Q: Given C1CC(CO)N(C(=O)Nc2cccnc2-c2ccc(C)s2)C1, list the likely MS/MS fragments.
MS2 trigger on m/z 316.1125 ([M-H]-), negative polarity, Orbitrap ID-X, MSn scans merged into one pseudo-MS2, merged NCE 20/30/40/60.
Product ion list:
DOMINANT (>30%): 155.0614; 189.0488 [C10H9N2S-]. INTERMEDIATE (5-30%): 117.0458; 130.0537; 131.0614; 174.0255 [C9H6N2S-]. MINOR (<5%): 41.9981 [CNO-]; 154.0537; 187.0872 [C11H11N2O-]; 215.0282 [C11H7N2OS-]; 316.1118 [C16H18N3O2S-].
